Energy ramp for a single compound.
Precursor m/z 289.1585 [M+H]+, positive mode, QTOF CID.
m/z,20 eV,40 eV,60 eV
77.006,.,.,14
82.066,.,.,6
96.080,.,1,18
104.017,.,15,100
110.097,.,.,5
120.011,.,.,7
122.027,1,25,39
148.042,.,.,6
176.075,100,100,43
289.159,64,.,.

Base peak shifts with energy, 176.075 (C7H14NO2S+) first, then 104.017 (C3H6NOS+) at the top of the ramp.
Q: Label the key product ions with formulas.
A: 176.075 C7H14NO2S+, 122.027 C3H8NO2S+, 104.017 C3H6NOS+, 96.080 C6H10N+, 77.006 C2H5OS+
Q: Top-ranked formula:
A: C13H24N2O3S
Q: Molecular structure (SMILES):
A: CC1CCS(=O)(=O)CCN1CC(=O)NCC1CCC1
